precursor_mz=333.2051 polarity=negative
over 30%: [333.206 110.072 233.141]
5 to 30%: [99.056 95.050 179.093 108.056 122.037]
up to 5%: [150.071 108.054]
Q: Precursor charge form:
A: [M-H]-
Q: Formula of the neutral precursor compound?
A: C16H26N6O2
Q: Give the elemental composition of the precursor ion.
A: C16H25N6O2-
Q: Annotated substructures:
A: amide, tertiary amine, urea, piperidine, pyrazole
Q: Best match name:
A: N-(1,3-dimethyl-1H-pyrazol-5-yl)-2-[4-(3-methyl-2-oxoimidazolidin-1-yl)piperidin-1-yl]acetamide
Q: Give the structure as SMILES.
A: C1(=O)N(C)CCN1C1CCN(CC(=O)Nc2cc(C)nn2C)CC1
Q: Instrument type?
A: Bruker timsTOF Pro 2
Q: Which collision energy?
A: 40 eV
Q: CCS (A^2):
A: 181.2
